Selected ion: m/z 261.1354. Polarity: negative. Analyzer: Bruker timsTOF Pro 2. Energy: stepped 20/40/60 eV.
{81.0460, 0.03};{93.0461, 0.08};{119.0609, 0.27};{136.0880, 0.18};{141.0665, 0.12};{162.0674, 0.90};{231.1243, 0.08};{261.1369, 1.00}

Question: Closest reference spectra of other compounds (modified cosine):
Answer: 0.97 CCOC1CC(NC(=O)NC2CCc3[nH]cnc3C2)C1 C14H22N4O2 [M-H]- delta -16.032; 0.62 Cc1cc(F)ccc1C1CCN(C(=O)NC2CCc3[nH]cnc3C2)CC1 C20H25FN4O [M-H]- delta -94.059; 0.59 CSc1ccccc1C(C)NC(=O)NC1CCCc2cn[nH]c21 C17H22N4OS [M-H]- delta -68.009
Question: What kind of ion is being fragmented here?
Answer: [M-H]-
Question: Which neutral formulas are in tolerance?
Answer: C13H18N4O2 (-1.1 ppm), C8H18F4N4O (+3.8 ppm), C9H14N10 (+9.1 ppm); 11 CHNOPSFCl formulas within 10 ppm
Question: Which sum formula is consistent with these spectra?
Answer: C13H18N4O2
Question: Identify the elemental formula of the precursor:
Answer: C13H17N4O2-
Question: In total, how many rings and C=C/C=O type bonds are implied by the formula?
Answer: 7
Question: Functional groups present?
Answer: urea, imidazole
Question: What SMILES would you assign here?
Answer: O=C(NC1CCc2[nH]cnc2C1)NC1C2COCC21
